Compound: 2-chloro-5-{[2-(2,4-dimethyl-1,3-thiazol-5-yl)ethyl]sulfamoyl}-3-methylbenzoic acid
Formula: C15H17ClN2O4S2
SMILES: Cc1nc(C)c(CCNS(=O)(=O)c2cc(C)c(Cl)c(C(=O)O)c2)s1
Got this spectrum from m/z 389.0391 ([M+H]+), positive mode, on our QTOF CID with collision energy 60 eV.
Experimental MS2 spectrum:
Major [30-100%]: 127.046	126.038. Moderate [5-30%]: 169.006	99.027	77.040	153.011	140.053	113.016	70.996	85.012. Minor [0-5%]: 86.020	125.016	112.022	89.039	97.011	94.066	65.040	152.003	155.064	124.008.
